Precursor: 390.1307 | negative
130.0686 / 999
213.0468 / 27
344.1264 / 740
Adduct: [M+HCOO]-
Neutral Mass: 345.1323
Formula: C15H21F2N3O2S
Precursor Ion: C16H22F2N3O4S-
Smiles: CC1CCN(C(=O)NCc2cccnc2OCC(F)F)CCS1
Name: N-{[2-(2,2-difluoroethoxy)pyridin-3-yl]methyl}-7-methyl-1,4-thiazepane-4-carboxamide
Instrument: Bruker timsTOF Pro 2
Collision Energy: 20/40/60 eV combined
Ccs: 185.9
